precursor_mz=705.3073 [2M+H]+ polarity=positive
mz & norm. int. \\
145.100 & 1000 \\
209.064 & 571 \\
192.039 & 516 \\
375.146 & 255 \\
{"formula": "C17H19F3N4O", "fragments": "145.100 C11H13+", "smiles": "CC1(C)CC(NC(=O)Nc2ccn(CC(F)(F)F)n2)c2ccccc21", "instrument": "Bruker timsTOF Pro 2", "collision_energy": "60 eV", "ccs": "257.4"}
